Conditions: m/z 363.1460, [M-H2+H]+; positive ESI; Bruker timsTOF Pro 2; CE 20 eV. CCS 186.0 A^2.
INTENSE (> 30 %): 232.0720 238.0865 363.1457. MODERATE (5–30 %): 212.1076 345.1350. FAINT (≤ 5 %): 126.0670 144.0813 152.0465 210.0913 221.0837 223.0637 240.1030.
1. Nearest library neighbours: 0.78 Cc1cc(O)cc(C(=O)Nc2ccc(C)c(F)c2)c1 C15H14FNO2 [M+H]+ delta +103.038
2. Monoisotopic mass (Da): 364.1535
3. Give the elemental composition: C20H20N4O3
4. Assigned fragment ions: 345.1350 C20H17N4O2+, 238.0865 C15H12NO2+, 232.0720 C11H10N3O3+, 212.1076 C14H14NO+, 144.0813 C10H10N+
5. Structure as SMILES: COc1cnc(NC(=O)c2occc2CN2c3ccccc3CC2C)cn1
